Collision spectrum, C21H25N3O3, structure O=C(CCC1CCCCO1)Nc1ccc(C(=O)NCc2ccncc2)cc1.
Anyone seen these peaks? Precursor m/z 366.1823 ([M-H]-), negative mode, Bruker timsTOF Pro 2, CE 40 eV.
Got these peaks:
92.0506 22
105.0453 13
118.0294 3
133.0404 12
134.0479 13
226.0989 100
252.0788 80
366.1837 39
